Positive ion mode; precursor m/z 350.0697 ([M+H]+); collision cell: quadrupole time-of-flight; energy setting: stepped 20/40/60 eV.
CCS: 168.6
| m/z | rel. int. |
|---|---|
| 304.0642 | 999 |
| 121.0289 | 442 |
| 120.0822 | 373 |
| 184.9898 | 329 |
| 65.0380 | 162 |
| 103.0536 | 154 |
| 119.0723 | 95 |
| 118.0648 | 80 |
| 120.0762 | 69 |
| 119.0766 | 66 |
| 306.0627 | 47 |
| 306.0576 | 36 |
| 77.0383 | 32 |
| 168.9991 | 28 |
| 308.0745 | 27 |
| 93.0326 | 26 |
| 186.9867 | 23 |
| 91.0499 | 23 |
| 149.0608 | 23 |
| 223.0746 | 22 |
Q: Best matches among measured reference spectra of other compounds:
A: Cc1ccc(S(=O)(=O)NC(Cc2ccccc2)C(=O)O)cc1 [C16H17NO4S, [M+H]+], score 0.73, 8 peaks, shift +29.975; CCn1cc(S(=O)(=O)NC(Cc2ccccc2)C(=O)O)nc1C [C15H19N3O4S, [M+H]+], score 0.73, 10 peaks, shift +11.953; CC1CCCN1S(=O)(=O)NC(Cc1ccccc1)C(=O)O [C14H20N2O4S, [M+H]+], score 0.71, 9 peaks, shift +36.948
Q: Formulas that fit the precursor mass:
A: C16H15NO6S (+1.2 ppm), C11H10F3N5O5 (-2.8 ppm), C12H17ClFN5S2 (+7.5 ppm), C10H15ClF3N3O5 (-8.0 ppm), C17H11ClF3N3 (+8.8 ppm); 103 CHNOPSFCl formulas within 10 ppm
Q: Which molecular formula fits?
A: C16H15NO6S
Q: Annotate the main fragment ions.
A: 304.0642 C15H14NO4S+; 184.9898 C7H5O4S+; 121.0289 C7H5O2+; 120.0822 C8H10N+; 65.0380 C5H5+
Q: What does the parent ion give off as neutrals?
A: CH2O2 (formic acid (or H2O + CO)) to 304.0642
Q: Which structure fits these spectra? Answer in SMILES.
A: O=C(O)C(Cc1ccccc1)NS(=O)(=O)c1cccc2c1OCO2
